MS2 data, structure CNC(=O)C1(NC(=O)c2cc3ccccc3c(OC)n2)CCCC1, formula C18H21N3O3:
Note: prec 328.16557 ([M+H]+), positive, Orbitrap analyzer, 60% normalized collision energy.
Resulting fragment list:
+++ [over 30%]:
176.07067
++ [5 to 30%]:
158.06007, 143.03658
+ [up to 5%]:
204.06569
